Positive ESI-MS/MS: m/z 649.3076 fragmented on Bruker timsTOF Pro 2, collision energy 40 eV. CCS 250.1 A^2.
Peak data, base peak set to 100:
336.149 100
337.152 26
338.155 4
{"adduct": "[2M+Na]+", "neutral_mass": "313.1590", "formula": "C18H20FN3O", "fragments": "336.149 C18H20FN3NaO+"}
